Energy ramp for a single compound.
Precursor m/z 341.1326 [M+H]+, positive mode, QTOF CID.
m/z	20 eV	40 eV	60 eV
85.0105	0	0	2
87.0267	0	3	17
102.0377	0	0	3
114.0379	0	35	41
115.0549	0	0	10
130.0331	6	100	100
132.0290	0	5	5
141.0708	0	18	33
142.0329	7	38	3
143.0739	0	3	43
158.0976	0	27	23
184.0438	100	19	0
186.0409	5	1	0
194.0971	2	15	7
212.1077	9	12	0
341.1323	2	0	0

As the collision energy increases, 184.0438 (C8H10NO2S+) gives way to 130.0331 (C5H8NOS+) as the dominant ion.
{"fragments": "212.1077 C14H14NO+; 194.0971 C14H12N+; 184.0438 C8H10NO2S+; 158.0976 C11H12N+; 143.0739 C10H9N+; 142.0329 C6H8NOS+; 141.0708 C11H9+; 130.0331 C5H8NOS+", "formula": "C19H20N2O2S", "smiles": "Cc1ccc2ccccc2c1NC(=O)CCn1c(C)c(C)sc1=O"}
